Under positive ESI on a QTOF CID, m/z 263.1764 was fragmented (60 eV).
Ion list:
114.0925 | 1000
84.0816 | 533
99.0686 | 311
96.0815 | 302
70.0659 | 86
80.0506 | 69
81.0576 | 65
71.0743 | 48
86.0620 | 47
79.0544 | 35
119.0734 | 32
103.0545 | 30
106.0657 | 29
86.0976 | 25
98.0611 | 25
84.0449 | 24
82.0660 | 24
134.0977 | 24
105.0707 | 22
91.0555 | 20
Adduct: [M+H]+
Neutral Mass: 262.1681
Formula: C15H22N2O2
Fragments: 114.0925 C6H12NO+, 99.0686 C5H9NO+, 96.0815 C6H10N+, 84.0816 C5H10N+, 70.0659 C4H8N+
Smiles: CCc1cccc(NC(=O)CN2CCOC(C)C2)c1
